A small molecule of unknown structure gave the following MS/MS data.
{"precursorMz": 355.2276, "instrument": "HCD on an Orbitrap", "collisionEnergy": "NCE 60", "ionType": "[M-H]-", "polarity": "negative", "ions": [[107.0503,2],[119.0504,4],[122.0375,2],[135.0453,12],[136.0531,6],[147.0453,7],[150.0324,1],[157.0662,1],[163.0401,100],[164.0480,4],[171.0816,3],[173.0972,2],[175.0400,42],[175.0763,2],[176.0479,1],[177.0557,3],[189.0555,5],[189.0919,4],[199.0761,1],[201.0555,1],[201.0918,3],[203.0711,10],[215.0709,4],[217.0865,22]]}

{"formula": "C23H32O3", "name": "Ilicicolin B", "smiles": "Oc1cc(C)c(C=O)c(O)c1CC=C(C)CCC=C(C)CCC=C(C)C", "reported_from": "Neonectria coccinea, Nectria selenosporii, Albatrellus ovinus"}
